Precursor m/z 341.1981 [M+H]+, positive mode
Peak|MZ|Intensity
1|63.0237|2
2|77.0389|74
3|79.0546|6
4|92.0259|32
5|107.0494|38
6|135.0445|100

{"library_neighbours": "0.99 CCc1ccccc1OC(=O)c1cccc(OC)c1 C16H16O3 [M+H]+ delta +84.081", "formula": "C19H24N4O2", "diagnostic_ions": "135.0445 = methylenedioxybenzyl or methoxybenzoyl, 77.0389 = phenyl", "smiles": "COc1ccc(C(=O)N2CCCN(c3nc(C)cnc3C)CC2)cc1", "instrument": "Bruker timsTOF Pro 2", "collision_energy": "60 eV", "ccs": "179.2"}
